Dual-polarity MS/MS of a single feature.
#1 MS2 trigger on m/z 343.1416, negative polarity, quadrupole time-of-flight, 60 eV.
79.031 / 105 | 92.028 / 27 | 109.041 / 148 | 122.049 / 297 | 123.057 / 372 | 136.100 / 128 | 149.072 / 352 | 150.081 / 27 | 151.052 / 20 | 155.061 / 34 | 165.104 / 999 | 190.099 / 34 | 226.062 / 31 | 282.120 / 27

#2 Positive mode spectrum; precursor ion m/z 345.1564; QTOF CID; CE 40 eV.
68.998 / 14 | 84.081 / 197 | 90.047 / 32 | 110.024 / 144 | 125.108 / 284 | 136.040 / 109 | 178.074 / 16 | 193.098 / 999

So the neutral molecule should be 344.1489 from 343.1416 as [M-H]-, 344.1491 from 345.1564 as [M+H]+.
- Best-fit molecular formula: C17H20N4O4
- Fragmentation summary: from the [M-H]- precursor, 165.104 C9H13N2O-, 149.072 C8H9N2O-, 123.057 C6H7N2O-, 122.049 C6H6N2O-, 109.041 C5H5N2O-
- Name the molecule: 2-tert-butyl-4-methyl-N-[(3-nitrophenyl)methyl]-6-oxo-1,6-dihydropyrimidine-5-carboxamide
- Resolved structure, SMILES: c1cc(CNC(=O)c2c(C)nc(C(C)(C)C)[nH]c2=O)cc([N+](=O)[O-])c1
